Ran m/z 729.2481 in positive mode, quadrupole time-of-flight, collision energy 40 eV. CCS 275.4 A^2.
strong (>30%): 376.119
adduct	[2M+Na]+
neutral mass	353.1288
formula	C18H16FN5O2
